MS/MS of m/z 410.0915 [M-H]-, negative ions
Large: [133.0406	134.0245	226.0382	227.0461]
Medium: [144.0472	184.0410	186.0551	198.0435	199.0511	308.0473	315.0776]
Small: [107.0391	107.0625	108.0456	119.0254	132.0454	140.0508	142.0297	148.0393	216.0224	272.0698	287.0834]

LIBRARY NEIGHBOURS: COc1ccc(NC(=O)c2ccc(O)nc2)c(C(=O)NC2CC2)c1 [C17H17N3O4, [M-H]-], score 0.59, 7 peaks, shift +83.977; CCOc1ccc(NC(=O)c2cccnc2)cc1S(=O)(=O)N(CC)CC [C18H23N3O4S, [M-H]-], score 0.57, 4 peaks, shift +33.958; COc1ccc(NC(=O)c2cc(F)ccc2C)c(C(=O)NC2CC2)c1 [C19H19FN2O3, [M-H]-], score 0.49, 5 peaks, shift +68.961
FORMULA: C21H18ClN3O4
PRECURSOR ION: C21H17ClN3O4-
GROUPS: amide; benzene ring; pyridine; aryl chloride
SMILES: c1(OCC(N)=O)cccc(NC(=O)c2ccc(=O)n(Cc3ccccc3Cl)c2)c1
INSTRUMENT: Bruker timsTOF Pro 2
COLLISION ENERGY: 60 eV
CCS: 206.7
